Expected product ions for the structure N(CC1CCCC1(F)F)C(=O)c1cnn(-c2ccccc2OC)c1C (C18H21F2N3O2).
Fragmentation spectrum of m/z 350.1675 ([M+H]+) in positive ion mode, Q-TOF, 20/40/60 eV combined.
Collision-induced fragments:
mass: 350.169, 215.082, 201.065, 200.059, 189.103, 174.079, 148.076
Intensity: 1000, 256, 72, 116, 205, 110, 236
label: C18H22F2N3O2+, C12H11N2O2+, C11H9N2O2+, C11H8N2O2+, C11H13N2O+, C10H10N2O+, -
